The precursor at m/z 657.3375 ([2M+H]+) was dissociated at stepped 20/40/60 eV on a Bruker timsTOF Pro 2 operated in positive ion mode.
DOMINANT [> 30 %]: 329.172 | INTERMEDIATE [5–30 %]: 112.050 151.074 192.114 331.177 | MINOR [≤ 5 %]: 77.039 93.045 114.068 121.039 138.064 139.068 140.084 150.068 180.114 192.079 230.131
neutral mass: 328.1648
formula: C16H20N6O2
fragments: 329.172 C16H21N6O2+, 192.114 C10H14N3O+, 112.050 C4H6N3O+
smiles: Cc1ccnc(C(=O)N2CCC(C3CC3)C2c2n[nH]c(=O)n2C)n1
